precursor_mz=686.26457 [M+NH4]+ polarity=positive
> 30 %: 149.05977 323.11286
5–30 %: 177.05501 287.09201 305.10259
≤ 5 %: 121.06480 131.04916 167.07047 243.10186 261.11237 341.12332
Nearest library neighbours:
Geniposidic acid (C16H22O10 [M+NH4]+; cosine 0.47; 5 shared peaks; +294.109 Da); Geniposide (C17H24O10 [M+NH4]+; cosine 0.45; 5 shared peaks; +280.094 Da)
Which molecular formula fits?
C31H40O16
Q: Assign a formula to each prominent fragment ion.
323.11286 C16H19O7+; 177.05501 C10H9O3+; 149.05977 C9H9O2+
Identify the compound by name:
Scropheanoside I
Inferred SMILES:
COc1ccc(C=CC(=O)OC2C(C)OC(OC3C=C(CO)C4C(OC5OC(CO)C(O)C(O)C5O)OC=CC34)C(O)C2O)cc1O
Instrument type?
Orbitrap ID-X
Collision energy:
NCE 20
